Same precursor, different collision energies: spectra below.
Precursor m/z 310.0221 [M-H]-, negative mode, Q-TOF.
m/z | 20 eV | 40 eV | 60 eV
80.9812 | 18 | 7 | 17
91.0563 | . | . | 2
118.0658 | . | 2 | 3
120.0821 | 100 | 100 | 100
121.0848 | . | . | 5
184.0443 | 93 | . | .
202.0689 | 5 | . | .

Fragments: 184.0443 C8H10NO2S-, 120.0821 C8H10N-, 80.9812 C4HS-
Formula: C13H13NO4S2
Smiles: Cc1cccc(N(C)S(=O)(=O)c2cc(C(=O)O)cs2)c1
